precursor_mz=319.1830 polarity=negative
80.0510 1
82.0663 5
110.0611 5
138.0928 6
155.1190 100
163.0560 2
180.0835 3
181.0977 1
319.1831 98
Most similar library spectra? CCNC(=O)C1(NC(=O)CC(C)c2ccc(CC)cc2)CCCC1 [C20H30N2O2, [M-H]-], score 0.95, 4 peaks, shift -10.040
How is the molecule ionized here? [M-H]-
Possible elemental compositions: C18H25FN2O2 (+0.8 ppm), C11H25FN8S (-1.3 ppm), C17H30ClFO2 (-4.9 ppm), C11H22F2N8O (+5.7 ppm); 18 CHNOPSFCl formulas within 10 ppm
Assigned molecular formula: C18H25FN2O2
Give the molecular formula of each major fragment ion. 180.0835 C10H11FNO-, 155.1190 C8H15N2O-, 138.0928 C8H12NO-, 110.0611 C6H8NO-, 82.0663 C5H8N-
Groups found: amide, benzene ring, aryl fluoride
What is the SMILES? CCNC(=O)C1(NC(=O)CC(C)c2cccc(F)c2)CCCC1
MS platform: Bruker timsTOF Pro 2
Energy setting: 20/40/60 eV combined
CCS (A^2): 180.4
